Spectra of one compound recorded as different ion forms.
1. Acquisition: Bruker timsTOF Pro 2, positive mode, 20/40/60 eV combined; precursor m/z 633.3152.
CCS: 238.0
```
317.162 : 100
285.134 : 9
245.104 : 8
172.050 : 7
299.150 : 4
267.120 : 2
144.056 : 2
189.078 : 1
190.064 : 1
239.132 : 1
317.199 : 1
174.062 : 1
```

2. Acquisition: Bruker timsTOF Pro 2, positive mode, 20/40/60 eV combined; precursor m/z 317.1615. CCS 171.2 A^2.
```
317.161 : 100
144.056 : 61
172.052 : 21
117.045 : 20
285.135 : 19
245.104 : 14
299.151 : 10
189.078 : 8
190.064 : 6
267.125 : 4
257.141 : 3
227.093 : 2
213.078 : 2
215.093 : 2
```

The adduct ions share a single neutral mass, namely 316.1540 from 633.3152 as [2M+H]+; 316.1542 from 317.1615 as [M+H]+.
What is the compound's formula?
C16H20N4O3
Interpreted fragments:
from the [M+H]+ precursor, 285.135 C15H17N4O2+, 245.104 C12H13N4O2+, 172.052 C9H6N3O+, 144.056 C8H6N3+, 117.045 C7H5N2+
Identify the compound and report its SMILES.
COC1CN(C(=O)c2ccnc(-c3ncc[nH]3)c2)C(C)(CO)C1
